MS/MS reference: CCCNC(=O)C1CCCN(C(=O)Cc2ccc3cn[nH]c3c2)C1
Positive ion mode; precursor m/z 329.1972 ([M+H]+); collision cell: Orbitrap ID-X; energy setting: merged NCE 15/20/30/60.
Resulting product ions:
ProductMz       int
-------------------
   56.049        78
   60.081        40
   69.070        35
   84.081       843
   95.049        26
  103.054        23
  111.092        38
  112.076       440
  131.060       881
  142.122        88
  153.139       182
  154.123        29
  159.055       259
  171.055        24
  171.149      1000
  242.129       120
  269.140        71
  270.124       255
  311.187        89
  329.197       629
